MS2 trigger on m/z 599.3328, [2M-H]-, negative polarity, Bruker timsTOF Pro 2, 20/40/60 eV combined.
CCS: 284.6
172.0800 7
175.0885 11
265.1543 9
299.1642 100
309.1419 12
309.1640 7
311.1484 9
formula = C15H20N6O
fragments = 299.1642 C15H19N6O-, 175.0885 C10H11N2O-
groups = urea, benzene ring
smiles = CC1c2ccccc2CN1C(=O)NCc1nnc(N(C)C)[nH]1
